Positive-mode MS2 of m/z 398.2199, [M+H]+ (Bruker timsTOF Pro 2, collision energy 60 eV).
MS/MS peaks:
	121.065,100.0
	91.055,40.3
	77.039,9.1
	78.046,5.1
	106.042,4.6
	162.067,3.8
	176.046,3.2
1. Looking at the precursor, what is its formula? C21H28N5O3+
2. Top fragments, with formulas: 162.067 C8H8N3O+, 121.065 C8H9O+, 91.055 C7H7+, 78.046 C6H6+, 77.039 C6H5+
3. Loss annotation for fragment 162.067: C13H20N2O2
4. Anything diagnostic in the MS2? 91.055 = benzyl/tropylium, 77.039 = phenyl
5. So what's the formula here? C21H27N5O3
6. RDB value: 11
7. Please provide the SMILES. COc1c(C(=O)N(CCN(C)C)Cc2cccc(OC)c2)cnc2c1cnn2C
